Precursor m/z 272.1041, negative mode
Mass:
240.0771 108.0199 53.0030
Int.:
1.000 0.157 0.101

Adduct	[M-H]-
Formula	C14H15N3O3
Precursor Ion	C14H14N3O3-
Neutral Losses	CH4O (methanol) to 240.0771
Smiles	COC(=O)c1[nH]ncc1NC(=O)C(C)c1ccccc1
Instrument	Orbitrap ID-X
Collision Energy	stepped or merged NCE 20/30/60
